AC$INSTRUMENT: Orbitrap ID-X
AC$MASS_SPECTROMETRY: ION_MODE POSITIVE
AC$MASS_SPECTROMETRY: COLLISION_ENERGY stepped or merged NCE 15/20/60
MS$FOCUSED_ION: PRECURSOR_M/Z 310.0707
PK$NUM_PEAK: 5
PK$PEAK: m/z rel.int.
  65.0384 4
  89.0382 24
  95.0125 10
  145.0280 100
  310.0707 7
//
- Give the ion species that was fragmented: [M+H]+
- Which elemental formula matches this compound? C17H11NO5
- Canonical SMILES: O=C(OCc1cc(-c2ccco2)on1)c1cc2ccccc2o1
